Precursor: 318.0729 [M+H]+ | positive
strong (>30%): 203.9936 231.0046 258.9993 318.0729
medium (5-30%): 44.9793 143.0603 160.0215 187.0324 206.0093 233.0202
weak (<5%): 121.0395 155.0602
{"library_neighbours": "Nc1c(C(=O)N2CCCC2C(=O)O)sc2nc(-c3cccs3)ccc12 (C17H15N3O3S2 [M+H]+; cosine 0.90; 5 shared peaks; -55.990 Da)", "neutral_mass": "317.0657", "candidate_formulas": "C15H15N3OS2 (-0.1 ppm), C11H18ClF2NO3S (-2.4 ppm), C8H12FN9S2 (+4.8 ppm), C23H8FN (+4.9 ppm); 31 CHNOPSFCl formulas within 5 ppm", "formula": "C15H15N3OS2", "fragments": "258.9993 C12H7N2OS2+; 233.0202 C11H9N2S2+; 231.0046 C11H7N2S2+; 187.0324 C10H7N2S+", "groups": "amide, pyridine, thiophene", "smiles": "CC(C)NC(=O)c1sc2nc(-c3cccs3)ccc2c1N", "instrument": "Orbitrap ID-X, MSn scans merged into one pseudo-MS2", "collision_energy": "stepped or merged NCE 20/40/45/60"}
